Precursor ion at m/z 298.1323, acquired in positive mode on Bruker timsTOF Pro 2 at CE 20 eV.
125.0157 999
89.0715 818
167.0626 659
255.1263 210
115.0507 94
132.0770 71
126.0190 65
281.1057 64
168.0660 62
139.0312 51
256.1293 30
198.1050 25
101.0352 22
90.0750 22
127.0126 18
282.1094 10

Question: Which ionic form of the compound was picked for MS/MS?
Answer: [M+H]+
Question: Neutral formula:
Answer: C14H20ClN3O2
Question: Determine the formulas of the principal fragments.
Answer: 281.1057 C14H18ClN2O2+, 255.1263 C13H20ClN2O+, 167.0626 C10H12Cl+, 139.0312 C8H8Cl+, 132.0770 C4H10N3O2+, 125.0157 C7H6Cl+, 115.0507 C4H7N2O2+, 89.0715 C3H9N2O+
Question: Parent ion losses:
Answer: H3N (ammonia) to 281.1057; CHNO (isocyanic acid) to 255.1263
Question: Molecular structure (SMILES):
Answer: c1ccc(Cl)c(C(C(C)C)N(C)C(=O)CNC(N)=O)c1
